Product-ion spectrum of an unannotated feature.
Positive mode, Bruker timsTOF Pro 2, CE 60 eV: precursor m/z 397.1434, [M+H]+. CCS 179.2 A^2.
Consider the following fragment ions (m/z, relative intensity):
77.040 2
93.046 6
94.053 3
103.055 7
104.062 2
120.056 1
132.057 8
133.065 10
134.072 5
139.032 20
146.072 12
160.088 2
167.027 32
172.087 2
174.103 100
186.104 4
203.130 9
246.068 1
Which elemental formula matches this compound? C21H21ClN4O2
Structure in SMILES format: O=C(Cc1cc(Cl)cc2c1OCC2)N1CCCC(c2nnc3ccccn23)C1
